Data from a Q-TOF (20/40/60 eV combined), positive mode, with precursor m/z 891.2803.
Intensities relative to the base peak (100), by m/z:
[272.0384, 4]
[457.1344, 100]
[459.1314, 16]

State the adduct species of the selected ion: [2M+Na]+. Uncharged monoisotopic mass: 434.1446. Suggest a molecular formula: C20H26N4O3S2. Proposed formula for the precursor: C40H52N8NaO6S4+.
